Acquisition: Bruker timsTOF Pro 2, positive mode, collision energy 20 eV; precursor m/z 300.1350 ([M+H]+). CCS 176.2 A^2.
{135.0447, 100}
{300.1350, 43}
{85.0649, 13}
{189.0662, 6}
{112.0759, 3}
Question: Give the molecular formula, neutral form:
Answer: C16H17N3O3
Question: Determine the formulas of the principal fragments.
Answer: 189.0662 C10H9N2O2+; 85.0649 C5H9O+
Question: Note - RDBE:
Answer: 10
Question: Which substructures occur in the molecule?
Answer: methoxy; nitrile; benzene ring
Question: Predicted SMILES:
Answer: COc1ccc(-c2nc(C#N)c(NCC3CCCO3)o2)cc1
